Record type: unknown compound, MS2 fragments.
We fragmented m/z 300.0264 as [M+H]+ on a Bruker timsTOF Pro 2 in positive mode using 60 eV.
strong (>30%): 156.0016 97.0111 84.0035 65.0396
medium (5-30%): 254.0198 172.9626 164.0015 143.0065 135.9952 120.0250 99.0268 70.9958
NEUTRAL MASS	299.0183
PRECURSOR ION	C13H12ClFNO2S+
FRAGMENTS	254.0198 C12H10ClFNS+
NEUTRAL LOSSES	CH2O2 (formic acid (or H2O + CO)) to 254.0198
FORMULA	C13H11ClFNO2S
RDBE	8
GROUPS	carboxylic acid, benzene ring, thiazole, aryl fluoride, aryl chloride
SMILES	CC(C)(C(=O)O)c1csc(-c2c(F)cccc2Cl)n1
